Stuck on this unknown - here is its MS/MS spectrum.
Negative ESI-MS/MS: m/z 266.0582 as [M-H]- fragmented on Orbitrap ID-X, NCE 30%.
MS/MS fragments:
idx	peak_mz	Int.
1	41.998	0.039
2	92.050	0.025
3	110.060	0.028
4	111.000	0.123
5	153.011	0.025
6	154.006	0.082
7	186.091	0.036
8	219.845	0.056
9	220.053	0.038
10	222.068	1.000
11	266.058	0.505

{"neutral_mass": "267.0662", "diagnostic_ions": "41.998 = cyanate", "formula": "C13H14ClNO3", "rdbe": "7", "groups": "carboxylic acid; amide; benzene ring; piperidine; aryl chloride", "smiles": "O=C(O)C1CCN(C(=O)c2ccc(Cl)cc2)CC1"}
